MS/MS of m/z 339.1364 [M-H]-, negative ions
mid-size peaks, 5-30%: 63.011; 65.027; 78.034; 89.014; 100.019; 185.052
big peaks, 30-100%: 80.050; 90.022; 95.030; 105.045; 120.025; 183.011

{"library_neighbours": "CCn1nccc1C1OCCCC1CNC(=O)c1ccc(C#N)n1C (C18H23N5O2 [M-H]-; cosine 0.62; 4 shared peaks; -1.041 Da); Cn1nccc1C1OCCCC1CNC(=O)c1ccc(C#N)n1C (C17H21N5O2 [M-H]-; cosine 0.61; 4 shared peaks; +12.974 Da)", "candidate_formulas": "C22H19F3 (-0.6 ppm), C17H25O5P (-0.8 ppm), C17H17FN6O (-3.3 ppm), C19H20F4O (-4.0 ppm), C15H26ClFO5 (-4.7 ppm); 30 CHNOPSFCl formulas within 5 ppm", "formula": "C17H17FN6O", "fragments": "120.025 C7H3FN-; 95.030 C6H4F-; 80.050 C5H6N-", "smiles": "c1nn(C)cc1-c1cn(C(C(=O)NC2CC2)c2ccc(F)cc2)nn1", "instrument": "Orbitrap ID-X", "collision_energy": "NCE 60%"}
